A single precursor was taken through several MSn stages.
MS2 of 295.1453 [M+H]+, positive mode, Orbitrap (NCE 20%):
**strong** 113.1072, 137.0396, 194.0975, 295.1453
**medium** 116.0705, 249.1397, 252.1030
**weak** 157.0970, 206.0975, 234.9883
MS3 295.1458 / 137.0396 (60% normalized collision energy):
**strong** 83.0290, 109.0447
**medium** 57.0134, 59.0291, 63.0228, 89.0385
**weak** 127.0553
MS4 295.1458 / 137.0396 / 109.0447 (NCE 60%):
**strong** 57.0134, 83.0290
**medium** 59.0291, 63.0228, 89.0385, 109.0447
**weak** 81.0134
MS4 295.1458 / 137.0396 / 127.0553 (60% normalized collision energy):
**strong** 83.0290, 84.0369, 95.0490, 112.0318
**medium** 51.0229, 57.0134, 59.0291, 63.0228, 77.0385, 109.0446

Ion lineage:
C15H20FN2O3+, minus C7H14N2O2 gives C8H6FO+, minus CO gives C7H6F+
{"formula": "C15H19FN2O3", "smiles": "Cc1cc(C(=O)N2CCCN(CC(=O)O)CC2)ccc1F"}
